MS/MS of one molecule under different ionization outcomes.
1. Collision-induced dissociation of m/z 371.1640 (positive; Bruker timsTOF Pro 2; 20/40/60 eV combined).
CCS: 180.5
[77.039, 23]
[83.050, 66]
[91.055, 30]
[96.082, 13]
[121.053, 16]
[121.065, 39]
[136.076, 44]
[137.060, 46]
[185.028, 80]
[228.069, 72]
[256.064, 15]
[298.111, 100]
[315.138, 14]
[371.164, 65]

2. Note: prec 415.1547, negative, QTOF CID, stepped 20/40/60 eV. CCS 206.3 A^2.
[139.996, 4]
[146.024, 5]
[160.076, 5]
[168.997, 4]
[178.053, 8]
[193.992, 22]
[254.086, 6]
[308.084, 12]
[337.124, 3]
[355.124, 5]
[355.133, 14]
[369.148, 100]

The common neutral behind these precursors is 370.1567 from 371.1640 as [M+H]+, 370.1565 from 415.1547 as [M+HCOO]-.
FORMULA	C17H26N2O5S
FRAGMENTS	from the [M+HCOO]- precursor, 369.148 C17H25N2O5S-, 355.133 C16H23N2O5S-, 254.086 C12H16NO3S-, 178.053 C6H12NO3S-, 160.076 C10H10NO-
SMILES	CCC(=O)NCc1cc(S(=O)(=O)N(C)CC2CCOC2)ccc1OC
